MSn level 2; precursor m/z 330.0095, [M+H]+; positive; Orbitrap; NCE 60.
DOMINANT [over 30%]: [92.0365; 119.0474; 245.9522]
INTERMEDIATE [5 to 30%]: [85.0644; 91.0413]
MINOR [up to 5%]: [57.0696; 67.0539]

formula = C11H12IN3O
smiles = Ic1nn(C2CCCCO2)c2cccnc12
